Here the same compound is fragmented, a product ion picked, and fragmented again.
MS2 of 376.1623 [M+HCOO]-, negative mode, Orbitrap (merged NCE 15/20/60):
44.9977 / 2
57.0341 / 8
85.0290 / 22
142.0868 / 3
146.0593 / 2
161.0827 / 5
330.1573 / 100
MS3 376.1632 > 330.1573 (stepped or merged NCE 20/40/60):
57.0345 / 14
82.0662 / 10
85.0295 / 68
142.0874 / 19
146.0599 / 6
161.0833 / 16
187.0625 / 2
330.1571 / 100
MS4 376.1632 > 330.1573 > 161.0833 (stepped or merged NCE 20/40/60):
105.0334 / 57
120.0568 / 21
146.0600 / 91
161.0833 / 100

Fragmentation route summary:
C17H22N5O5- -(CH2O2)-> C16H20N5O3- -(C8H11NO3)-> C8H9N4-
Question: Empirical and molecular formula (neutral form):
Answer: C16H21N5O3
Question: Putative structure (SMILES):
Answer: Cc1nn(C)c2ncc(NC(=O)N3CCOC4(CCOC4)C3)cc12
Question: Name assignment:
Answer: N-{1,3-dimethyl-1H-pyrazolo[3,4-b]pyridin-5-yl}-2,6-dioxa-9-azaspiro[4.5]decane-9-carboxamide
